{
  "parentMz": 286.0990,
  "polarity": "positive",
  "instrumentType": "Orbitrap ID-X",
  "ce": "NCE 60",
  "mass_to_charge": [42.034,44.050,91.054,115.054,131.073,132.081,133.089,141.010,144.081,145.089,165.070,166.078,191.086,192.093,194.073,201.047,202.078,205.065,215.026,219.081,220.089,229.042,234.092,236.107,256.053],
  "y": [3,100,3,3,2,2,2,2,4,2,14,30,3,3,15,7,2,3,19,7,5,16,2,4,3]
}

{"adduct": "[M+H]+", "candidate_formulas": "C17H16ClNO (-1.1 ppm), C15H12FN3O2 (+1.3 ppm), C10H15F4N3S (-2.0 ppm), C12H16ClF4N (+3.4 ppm), C13H17FNO3P (-4.5 ppm); 15 CHNOPSFCl formulas within 5 ppm", "formula": "C17H16ClNO", "fragments": "229.042 C14H10ClO+; 219.081 C16H11O+; 215.026 C13H8ClO+; 201.047 C13H10Cl+; 194.073 C11H13ClN+; 166.078 C13H10+; 165.070 C13H9+; 44.050 C2H6N+", "smiles": "CN1CC2c3ccccc3Oc3ccc(Cl)cc3C2C1", "name": "Asenapine"}
